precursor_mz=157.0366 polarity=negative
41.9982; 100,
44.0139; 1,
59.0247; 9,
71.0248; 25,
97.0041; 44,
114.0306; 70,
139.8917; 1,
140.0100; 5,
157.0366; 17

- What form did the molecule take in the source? [M-H]-
- what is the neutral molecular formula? C4H6N4O3
- Annotate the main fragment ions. 114.0306 C3H4N3O2-, 97.0041 C3HN2O2-, 41.9982 CNO-
- Motif-indicating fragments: 41.9982 = cyanate
- Biosynthesis-based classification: Alkaloids > Pseudoalkaloids
- Assigned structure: NC(=O)NC1NC(=O)NC1=O
- What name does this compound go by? allantoin
- MS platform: Orbitrap ID-X, MSn scans merged into one pseudo-MS2
- Energy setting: merged NCE 15/20/40/60
